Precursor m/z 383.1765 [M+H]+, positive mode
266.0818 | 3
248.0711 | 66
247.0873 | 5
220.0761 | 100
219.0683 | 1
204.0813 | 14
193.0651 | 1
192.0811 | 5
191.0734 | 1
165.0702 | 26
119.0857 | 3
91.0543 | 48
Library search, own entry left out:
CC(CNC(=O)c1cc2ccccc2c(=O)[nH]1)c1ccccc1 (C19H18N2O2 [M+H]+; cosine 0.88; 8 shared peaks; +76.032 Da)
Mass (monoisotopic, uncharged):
382.1681
Formula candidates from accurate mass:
C19H28Cl2N4 (+0.3 ppm), C18H22N8S (+1.1 ppm), C9H26Cl2F2N10 (+1.4 ppm), C25H22N2O2 (+2.9 ppm), C11H26ClF3N6O3 (-3.9 ppm); 46 CHNOPSFCl formulas within 5 ppm
Identify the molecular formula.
C25H22N2O2
Composition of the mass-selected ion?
C25H23N2O2+
Proposed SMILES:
c1ccccc1C(CC)NC(=O)c1c(O)c(-c2ccccc2)nc2ccccc12
MS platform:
Orbitrap ID-X
Energy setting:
60% (normalized)
